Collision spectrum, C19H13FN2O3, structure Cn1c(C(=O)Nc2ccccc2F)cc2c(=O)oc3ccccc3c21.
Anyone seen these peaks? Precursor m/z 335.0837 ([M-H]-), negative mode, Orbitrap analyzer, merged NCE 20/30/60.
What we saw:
118.0292 13 C7H4NO-
124.0397 17
138.0554 20
143.0496 10
170.0603 97 C11H8NO-
184.0395 9 C11H6NO2-
198.0551 89 C12H8NO2-
287.0818 12 C18H11N2O2-
315.0766 95 C19H11N2O3-
335.0822 100 C19H12FN2O3-
